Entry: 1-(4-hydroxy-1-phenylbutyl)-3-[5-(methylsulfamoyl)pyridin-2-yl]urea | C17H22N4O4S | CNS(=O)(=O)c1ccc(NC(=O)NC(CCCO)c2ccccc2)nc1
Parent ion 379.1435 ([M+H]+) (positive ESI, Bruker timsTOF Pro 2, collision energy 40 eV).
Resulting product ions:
91.055 : 0.29 (C7H7+), 95.061 : 0.03 (C5H7N2+), 111.056 : 0.03 (C5H7N2O+), 116.063 : 0.06 (C9H8+), 129.070 : 0.07 (C10H9+),
131.087 : 1.00 (C10H11+), 159.023 : 0.03, 185.002 : 0.05 (C6H5N2O3S+), 188.050 : 0.49, 214.029 : 0.68,
216.026 : 0.05, 231.055 : 0.09
Ion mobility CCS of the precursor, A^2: 194.1
